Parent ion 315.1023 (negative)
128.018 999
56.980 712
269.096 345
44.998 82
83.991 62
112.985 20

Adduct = [M+HCOO]-
Formula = C12H18N2O3S
Fragments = 269.096 C12H17N2O3S-; 128.018 C5H6NOS-; 83.991 C3H2NS-
Smiles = CC(O)c1ncc(C(=O)NC2(C)CCOCC2)s1
Instrument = Orbitrap ID-X, MSn scans merged into one pseudo-MS2
Collision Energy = stepped or merged NCE 15/20/40/60
